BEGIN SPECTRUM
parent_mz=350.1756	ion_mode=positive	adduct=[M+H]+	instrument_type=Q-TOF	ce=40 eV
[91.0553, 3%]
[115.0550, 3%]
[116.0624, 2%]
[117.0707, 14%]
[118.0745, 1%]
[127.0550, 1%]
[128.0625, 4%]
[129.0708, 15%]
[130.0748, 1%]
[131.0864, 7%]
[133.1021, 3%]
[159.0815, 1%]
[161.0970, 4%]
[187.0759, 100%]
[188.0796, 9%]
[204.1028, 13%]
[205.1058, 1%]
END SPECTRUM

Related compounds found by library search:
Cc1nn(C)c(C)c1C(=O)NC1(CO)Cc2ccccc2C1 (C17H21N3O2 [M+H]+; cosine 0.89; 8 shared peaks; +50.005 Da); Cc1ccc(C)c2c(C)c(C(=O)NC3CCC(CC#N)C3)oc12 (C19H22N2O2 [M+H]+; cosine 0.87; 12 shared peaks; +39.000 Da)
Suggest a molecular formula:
C22H23NO3
What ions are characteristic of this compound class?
91.0553 = benzyl/tropylium
Top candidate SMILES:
Cc1ccc(C)c2c(C)c(C(=O)NC3(CO)Cc4ccccc4C3)oc12
